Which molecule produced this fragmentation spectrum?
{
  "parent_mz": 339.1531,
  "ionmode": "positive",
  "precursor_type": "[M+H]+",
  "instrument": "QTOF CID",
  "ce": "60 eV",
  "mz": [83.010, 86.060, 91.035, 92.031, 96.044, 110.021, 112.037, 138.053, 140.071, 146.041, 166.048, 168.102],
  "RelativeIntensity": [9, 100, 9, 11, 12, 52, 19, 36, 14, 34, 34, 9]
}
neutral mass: 338.1453
precursor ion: C14H22F3N2O4+
fragments: 138.053 C5H7F3N+, 110.021 C3H3F3N+, 86.060 C4H8NO+
formula: C14H21F3N2O4
rdbe: 4
groups: amide; lactam; methoxy; morpholine; trifluoromethyl
smiles: COCCC1COCCN1C(=O)C1CC(=O)N(CC(F)(F)F)C1
